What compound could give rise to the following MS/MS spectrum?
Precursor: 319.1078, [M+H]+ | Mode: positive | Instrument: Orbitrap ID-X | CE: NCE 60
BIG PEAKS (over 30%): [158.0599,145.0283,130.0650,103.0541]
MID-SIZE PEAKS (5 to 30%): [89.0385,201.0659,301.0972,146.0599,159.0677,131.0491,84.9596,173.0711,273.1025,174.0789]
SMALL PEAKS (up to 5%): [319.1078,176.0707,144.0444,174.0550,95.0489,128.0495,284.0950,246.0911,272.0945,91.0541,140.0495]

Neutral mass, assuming [M+H]+: 319.1078 - 1.0073 = 318.1005 Da.
Q: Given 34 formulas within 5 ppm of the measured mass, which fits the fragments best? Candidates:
C10H16FN6O3P -0.1 ppm, 97%
C19H14N2O3 +0.3 ppm, 98%
C9H12F2N8O3 +1.5 ppm, 97%
Fragment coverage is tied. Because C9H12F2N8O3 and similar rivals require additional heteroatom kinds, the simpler C19H14N2O3 is chosen (+0.3 ppm; RDBE 14).
Observed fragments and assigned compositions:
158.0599 C10H8NO+, loss of C9H7NO2
145.0283 C9H5O2+, loss of C10H10N2O
130.0650 C9H8N+, loss of C10H7NO3
103.0541 C8H7+, loss of C11H8N2O3
89.0385 C7H5+, loss of C12H10N2O3
The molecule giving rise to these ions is c12ccccc1cc(C(=O)NCc1cncc(-c3ccoc3)c1)o2 (C19H14N2O3).
